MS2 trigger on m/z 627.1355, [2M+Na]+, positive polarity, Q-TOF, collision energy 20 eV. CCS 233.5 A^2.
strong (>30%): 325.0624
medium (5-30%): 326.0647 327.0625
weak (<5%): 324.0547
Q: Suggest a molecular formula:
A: C15H14N2O3S
